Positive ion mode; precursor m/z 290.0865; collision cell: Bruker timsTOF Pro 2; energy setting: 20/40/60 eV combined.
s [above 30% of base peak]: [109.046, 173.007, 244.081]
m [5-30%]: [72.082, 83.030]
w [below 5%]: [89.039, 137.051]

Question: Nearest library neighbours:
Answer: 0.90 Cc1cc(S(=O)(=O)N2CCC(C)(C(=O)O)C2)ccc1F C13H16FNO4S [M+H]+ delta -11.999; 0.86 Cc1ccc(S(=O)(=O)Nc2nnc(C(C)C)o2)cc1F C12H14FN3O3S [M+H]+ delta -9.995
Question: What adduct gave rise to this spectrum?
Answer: [M+H]+
Question: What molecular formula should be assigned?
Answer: C12H16FNO4S
Question: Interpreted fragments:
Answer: 244.081 C11H15FNO2S+; 173.007 C7H6FO2S+; 137.051 C4H11NO2S+; 109.046 C7H6F+; 72.082 C4H10N+
Question: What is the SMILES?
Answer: c1(S(=O)(=O)N(CCC)CC(=O)O)ccc(F)cc1C
Question: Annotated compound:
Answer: 2-(N-propyl-4-fluoro-2-methylbenzenesulfonamido)acetic acid
